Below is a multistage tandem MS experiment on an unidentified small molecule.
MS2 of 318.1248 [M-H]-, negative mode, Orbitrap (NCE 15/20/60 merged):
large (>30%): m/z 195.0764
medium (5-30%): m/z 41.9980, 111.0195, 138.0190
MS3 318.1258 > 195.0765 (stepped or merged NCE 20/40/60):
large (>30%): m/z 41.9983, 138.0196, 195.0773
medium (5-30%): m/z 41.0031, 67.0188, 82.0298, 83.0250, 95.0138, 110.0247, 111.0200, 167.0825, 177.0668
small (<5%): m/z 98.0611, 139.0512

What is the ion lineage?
C16H17FN3O3- -(C7H6FN)-> C9H11N2O3-
FORMULA	C16H18FN3O3
SMILES	C(=O)(CNC(=O)C1CC(=O)N(c2ccc(F)cc2)C1)N1CCC1
